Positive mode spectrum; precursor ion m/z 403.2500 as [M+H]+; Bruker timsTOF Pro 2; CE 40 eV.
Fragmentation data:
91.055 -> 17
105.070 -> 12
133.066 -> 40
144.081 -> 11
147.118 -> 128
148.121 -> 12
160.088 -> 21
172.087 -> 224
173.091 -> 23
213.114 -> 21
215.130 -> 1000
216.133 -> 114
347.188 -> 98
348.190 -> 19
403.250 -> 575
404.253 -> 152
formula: C25H30N4O
smiles: CC(C)(C)c1ccc(CCC(=O)N2CCn3c(Cc4ccccc4)nnc3C2)cc1
